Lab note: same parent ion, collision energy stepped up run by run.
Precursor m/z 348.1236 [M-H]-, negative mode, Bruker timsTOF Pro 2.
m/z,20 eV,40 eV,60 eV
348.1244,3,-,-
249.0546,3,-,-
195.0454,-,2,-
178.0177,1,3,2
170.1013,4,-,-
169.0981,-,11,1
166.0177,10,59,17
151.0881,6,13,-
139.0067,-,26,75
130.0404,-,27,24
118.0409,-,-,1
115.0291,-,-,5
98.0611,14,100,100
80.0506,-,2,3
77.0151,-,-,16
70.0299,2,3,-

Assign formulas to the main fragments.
169.0981 C8H13N2O2-, 166.0177 C7H5ClN3-, 151.0881 C8H11N2O-, 130.0404 C7H4N3-, 98.0611 C5H8NO-
Formula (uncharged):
C16H20ClN5O2
Please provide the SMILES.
O=C(CCNC(=O)C1CCC1)NCCc1cnc2c(Cl)cnn2c1
